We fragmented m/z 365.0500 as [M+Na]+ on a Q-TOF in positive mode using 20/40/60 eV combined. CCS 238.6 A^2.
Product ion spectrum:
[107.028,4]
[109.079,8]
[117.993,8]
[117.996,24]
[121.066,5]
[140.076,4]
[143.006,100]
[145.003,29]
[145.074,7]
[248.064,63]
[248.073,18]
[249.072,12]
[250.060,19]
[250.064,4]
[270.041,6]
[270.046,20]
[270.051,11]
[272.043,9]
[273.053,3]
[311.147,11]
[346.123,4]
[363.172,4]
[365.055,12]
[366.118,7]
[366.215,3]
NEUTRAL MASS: 342.0605
PRECURSOR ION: C15H16ClFN2NaO2S+
FRAGMENTS: 270.046 C14H11ClFNNa+, 248.064 C14H12ClFN+, 143.006 C7H5ClF+, 117.993 CH5NNaO2S+
FORMULA: C15H16ClFN2O2S
RDBE: 8
GROUPS: aniline nitrogen, sulfonamide, benzene ring, aryl fluoride, aryl chloride
NAME: N-[(4-{[(4-chloro-3-fluorophenyl)methyl]amino}phenyl)methyl]methanesulfonamide
SMILES: CS(=O)(=O)NCc1ccc(NCc2ccc(Cl)c(F)c2)cc1
